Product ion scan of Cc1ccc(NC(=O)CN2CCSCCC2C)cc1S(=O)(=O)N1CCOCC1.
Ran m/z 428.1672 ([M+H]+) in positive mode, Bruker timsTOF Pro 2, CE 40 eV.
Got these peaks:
**tall, over 30%** 144.085
**medium, 5 to 30%** 87.026 102.037 115.058 116.054 146.080
**short, up to 5%** 88.022 269.096 428.167
